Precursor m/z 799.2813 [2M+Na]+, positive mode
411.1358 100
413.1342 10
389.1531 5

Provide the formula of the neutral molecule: C20H24N2O4S. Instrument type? Bruker timsTOF Pro 2. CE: 40 eV. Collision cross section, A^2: 270.1.
